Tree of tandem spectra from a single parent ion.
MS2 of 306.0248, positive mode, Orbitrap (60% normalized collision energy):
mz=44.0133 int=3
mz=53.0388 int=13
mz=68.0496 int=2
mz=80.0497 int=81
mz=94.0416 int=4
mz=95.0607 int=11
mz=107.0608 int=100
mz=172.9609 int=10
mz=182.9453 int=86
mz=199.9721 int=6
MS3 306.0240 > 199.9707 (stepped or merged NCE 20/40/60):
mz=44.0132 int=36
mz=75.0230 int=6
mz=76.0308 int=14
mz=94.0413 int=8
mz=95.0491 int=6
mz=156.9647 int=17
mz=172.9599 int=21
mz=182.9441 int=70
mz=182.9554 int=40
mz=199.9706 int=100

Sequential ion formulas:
C13H13BrN3O+ -(C6H6N2)-> C7H7BrNO+
Adduct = [M+H]+
Formula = C13H12BrN3O
Smiles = O=C(c1ccc(Br)cc1)N1CCc2nc[nH]c2C1
